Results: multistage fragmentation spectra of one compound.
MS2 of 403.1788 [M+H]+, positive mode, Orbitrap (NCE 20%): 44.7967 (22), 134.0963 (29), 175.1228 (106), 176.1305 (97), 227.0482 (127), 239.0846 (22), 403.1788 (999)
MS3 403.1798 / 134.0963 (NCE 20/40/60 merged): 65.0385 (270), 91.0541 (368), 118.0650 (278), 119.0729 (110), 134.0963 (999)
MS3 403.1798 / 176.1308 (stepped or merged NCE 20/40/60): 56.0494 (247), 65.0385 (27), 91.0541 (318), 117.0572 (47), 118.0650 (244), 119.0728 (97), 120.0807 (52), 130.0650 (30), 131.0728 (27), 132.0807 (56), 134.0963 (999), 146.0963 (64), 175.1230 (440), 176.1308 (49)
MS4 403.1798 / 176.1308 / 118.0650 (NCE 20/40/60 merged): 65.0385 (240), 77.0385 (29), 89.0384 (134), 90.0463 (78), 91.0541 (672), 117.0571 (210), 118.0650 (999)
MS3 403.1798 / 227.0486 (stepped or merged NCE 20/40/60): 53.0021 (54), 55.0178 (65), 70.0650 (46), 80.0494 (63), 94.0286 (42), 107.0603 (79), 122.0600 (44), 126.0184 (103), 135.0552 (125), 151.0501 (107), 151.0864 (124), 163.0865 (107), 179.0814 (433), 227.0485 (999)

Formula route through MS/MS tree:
C20H27N4O3S+, minus C11H15N3O3S gives C9H12N+
C20H27N4O3S+, minus C9H11N2O3S gives C11H16N2+, minus C3H8N gives C8H8N+
C20H27N4O3S+, minus C11H16N2 gives C9H11N2O3S+
Formula: C20H26N4O3S
Name: 2-METHYL-8-{[4-(2-METHYLPHENYL)PIPERAZIN-1-YL]SULFONYL}-1H,2H,3H,4H,5H-PYRROLO[1,2-A][1,4]DIAZEPIN-1-ONE
Smiles: Cc1ccccc1N1CCN(S(=O)(=O)c2cc3n(c2)CCCN(C)C3=O)CC1
